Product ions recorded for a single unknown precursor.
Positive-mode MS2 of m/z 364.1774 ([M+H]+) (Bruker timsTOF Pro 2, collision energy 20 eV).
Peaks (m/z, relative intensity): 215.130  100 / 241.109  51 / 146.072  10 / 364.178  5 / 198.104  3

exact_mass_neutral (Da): 363.1695. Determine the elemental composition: C20H21N5O2. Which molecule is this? N-(4-methoxyphenyl)-2-(3-phenyl-1H-1,2,4-triazol-5-yl)pyrrolidine-1-carboxamide. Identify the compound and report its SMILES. COc1ccc(NC(=O)N2CCCC2c2nc(-c3ccccc3)n[nH]2)cc1.
